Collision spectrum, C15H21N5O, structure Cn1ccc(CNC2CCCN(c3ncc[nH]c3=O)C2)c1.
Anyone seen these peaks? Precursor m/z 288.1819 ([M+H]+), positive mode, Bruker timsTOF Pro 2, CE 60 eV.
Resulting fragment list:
67.0545=4; 77.0382=3; 78.0337=10; 93.0572=12; 94.0651=100
Collision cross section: 167.2
